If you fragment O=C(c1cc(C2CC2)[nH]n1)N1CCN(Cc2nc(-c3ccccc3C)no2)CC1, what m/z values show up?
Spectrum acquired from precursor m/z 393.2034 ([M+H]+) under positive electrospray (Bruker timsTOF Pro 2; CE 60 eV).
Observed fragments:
peak_list:
  77.0395: 0.187  # C6H5+
  98.0845: 0.054  # C5H10N2+
  99.0924: 0.069  # C5H11N2+
  134.0719: 0.147  # C7H8N3+
  135.0558: 1.000  # C7H7N2O+
  178.0981: 0.113  # C9H12N3O+
  204.1138: 0.059  # C11H14N3O+
Ion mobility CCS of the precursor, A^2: 194.8
